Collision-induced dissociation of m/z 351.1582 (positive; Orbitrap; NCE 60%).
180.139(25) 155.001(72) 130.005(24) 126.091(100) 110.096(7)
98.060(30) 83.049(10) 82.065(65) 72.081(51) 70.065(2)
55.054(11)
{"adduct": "[M+H]+", "candidate_formulas": "C17H23ClN4O2 (-0.1 ppm), C12H24Cl2N8 (+2.4 ppm), C15H27O7P (+4.2 ppm), C20H21F3O2 (+4.5 ppm); 34 CHNOPSFCl formulas within 5 ppm", "formula": "C17H23ClN4O2", "precursor_ion": "C17H24ClN4O2+", "fragments": "155.001 C6H4ClN2O+, 126.091 C7H12NO+, 82.065 C5H8N+", "groups": "amide; urea; pyridine; piperidine; pyrrolidine; aryl chloride", "smiles": "O=C(CC1CCN(C(=O)Nc2cc(Cl)ccn2)CC1)N1CCCC1"}
